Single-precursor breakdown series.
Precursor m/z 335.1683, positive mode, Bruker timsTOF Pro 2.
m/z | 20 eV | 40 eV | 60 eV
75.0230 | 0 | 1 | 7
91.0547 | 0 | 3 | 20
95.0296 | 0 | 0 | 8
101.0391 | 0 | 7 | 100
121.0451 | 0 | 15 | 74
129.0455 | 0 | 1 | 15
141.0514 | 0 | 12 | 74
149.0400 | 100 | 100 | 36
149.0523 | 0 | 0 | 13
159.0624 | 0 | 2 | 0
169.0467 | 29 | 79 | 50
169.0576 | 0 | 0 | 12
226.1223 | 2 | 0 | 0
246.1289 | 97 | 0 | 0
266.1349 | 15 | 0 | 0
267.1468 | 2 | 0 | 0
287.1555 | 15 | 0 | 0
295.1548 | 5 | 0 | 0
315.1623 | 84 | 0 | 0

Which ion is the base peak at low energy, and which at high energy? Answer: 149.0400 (C9H6FO+) and 101.0391 (C8H5+), respectively.
adduct	[M+H]+
fragments	315.1623 C17H20FN4O+, 266.1349 C15H18F2NO+, 246.1289 C15H17FNO+, 169.0467 C9H7F2O+, 149.0400 C9H6FO+, 141.0514 C8H7F2+, 121.0451 C8H6F+, 101.0391 C8H5+
formula	C17H20F2N4O
smiles	c1cc(C(C)(F)F)ccc1C(=O)N1CCCC(Cn2ccnn2)C1
